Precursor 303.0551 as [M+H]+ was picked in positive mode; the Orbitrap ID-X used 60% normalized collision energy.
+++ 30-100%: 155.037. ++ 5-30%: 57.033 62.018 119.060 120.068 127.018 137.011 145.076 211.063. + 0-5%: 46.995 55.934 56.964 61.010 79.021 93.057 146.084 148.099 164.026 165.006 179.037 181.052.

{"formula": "C12H15ClN2O3S", "smiles": "c1(N2CCCS2(=O)=O)cc(NC(=O)CC)ccc1Cl"}
